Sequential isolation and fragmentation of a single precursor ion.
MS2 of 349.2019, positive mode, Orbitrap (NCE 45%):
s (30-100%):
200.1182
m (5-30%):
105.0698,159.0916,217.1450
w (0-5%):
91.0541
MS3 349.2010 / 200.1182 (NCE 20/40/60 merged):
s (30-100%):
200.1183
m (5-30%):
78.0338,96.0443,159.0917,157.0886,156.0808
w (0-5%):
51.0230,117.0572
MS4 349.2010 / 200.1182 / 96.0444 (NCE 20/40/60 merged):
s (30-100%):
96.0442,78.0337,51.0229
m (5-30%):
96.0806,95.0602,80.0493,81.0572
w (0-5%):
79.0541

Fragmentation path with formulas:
C21H25N4O+, minus C9H11NO gives C12H14N3+
Adduct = [M+H]+
Formula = C21H24N4O
Smiles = Cc1nn(-c2ccccn2)c(C)c1CCNC(=O)CCc1ccccc1
